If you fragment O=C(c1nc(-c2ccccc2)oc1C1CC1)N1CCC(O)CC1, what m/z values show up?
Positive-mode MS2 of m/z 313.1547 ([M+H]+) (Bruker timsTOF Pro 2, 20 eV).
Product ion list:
84.0808 ... 82 C5H10N+
184.0763 ... 105 C12H10NO+
212.0714 ... 999 C13H10NO2+
230.0819 ... 158
241.0964 ... 30 C14H13N2O2+
285.1234 ... 32 C16H17N2O3+
295.1442 ... 100 C18H19N2O2+
313.1547 ... 814 C18H21N2O3+
